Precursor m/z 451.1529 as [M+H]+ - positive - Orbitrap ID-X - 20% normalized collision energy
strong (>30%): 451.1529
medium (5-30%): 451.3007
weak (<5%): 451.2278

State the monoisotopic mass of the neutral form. 450.1459
Candidate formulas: C24H23ClN4O3 (-0.5 ppm), C19H31ClF4OS2 (+3.4 ppm), C20H24F2N6S2 (-3.5 ppm), C20H16F2N10O (-4.5 ppm), C18H33ClF2O4S2 (-4.6 ppm); 139 CHNOPSFCl formulas within 5 ppm
Based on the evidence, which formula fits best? C24H23ClN4O3
